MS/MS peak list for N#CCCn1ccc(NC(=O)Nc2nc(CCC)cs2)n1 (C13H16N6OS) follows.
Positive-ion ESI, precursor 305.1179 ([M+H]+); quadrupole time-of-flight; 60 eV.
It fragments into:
strong (>30%): 114.026 110.036 143.065 140.005
medium (5-30%): 169.044 82.041 122.036 84.056
